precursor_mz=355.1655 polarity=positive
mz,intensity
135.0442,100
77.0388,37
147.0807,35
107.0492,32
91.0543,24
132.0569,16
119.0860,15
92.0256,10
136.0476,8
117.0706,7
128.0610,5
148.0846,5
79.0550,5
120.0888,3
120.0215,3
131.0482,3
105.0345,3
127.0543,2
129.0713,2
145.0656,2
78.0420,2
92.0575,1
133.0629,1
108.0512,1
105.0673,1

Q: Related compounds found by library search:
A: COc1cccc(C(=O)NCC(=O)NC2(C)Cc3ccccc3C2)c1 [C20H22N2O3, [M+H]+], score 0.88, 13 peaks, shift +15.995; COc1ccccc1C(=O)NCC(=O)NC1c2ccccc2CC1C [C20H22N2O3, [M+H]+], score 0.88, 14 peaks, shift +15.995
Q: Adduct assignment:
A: [M+H]+
Q: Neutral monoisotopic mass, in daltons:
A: 354.1580
Q: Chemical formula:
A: C20H22N2O4
Q: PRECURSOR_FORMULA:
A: C20H23N2O4+
Q: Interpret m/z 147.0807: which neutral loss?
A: C10H12N2O3
Q: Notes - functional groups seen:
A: amide; phenol; methoxy; benzene ring
Q: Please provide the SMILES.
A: COc1ccccc1C(=O)NCC(=O)NC1CCCc2c(O)cccc21
Q: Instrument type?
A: Bruker timsTOF Pro 2
Q: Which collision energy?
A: 60 eV
Q: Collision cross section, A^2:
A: 191.5
